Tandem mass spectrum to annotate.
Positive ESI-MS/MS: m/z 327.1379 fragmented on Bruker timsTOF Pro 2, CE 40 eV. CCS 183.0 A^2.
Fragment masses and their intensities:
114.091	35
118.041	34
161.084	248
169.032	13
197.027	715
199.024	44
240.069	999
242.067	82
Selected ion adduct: [M+H]+. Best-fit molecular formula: C15H22N2O4S. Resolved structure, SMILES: Cc1ccc(C(=O)NCCN2CCOCC2)cc1S(C)(=O)=O. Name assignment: 3-methanesulfonyl-4-methyl-N-[2-(morpholin-4-yl)ethyl]benzamide.
